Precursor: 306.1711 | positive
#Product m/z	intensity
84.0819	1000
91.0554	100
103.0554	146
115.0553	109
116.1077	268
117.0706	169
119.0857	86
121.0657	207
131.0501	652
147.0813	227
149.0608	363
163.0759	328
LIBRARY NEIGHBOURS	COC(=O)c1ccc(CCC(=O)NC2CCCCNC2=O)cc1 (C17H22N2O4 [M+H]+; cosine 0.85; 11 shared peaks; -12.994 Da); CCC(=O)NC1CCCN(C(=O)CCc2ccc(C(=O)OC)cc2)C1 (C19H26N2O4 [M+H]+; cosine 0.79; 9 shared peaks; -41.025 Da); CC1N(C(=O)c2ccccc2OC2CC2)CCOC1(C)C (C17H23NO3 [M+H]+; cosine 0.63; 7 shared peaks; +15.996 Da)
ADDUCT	[M+H]+
NEUTRAL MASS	305.1627
FORMULA	C17H23NO4
RDBE	7
SMILES	COC(=O)c1ccc(CCC(=O)N2CCC(OC)CC2)cc1
INSTRUMENT	Bruker timsTOF Pro 2
COLLISION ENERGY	40 eV
CCS	176.7
